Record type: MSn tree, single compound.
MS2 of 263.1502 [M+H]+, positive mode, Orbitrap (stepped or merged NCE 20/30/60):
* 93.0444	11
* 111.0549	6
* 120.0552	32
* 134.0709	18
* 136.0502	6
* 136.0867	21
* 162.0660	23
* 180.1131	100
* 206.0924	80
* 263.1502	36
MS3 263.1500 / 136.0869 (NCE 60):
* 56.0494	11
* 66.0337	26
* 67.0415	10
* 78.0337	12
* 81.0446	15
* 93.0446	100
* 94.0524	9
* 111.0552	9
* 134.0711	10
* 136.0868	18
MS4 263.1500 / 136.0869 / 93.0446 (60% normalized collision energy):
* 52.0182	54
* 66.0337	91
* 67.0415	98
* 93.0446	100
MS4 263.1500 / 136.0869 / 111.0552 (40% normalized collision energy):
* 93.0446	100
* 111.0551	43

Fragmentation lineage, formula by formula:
C13H19N4O2+, minus C6H9NO2 gives C7H10N3+, minus C2H5N gives C5H5N2+
Elemental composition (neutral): C13H18N4O2
Give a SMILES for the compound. O=C(Nc1cccnc1N1CCOCC1)NC1CC1
Q: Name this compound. 3-cyclopropyl-1-[2-(morpholin-4-yl)pyridin-3-yl]urea
